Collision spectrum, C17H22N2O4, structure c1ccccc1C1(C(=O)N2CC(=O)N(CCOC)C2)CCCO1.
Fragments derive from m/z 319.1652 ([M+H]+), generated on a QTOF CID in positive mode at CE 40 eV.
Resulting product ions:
{"peaks": [[77.0395, 75, "C6H5+"], [88.0764, 33, "C4H10NO+"], [105.0342, 793, "C7H5O+"], [113.0716, 27, "C5H9N2O+"], [129.0709, 37, "C10H9+"], [147.0813, 999, "C10H11O+"]]}
CCS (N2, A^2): 174.8
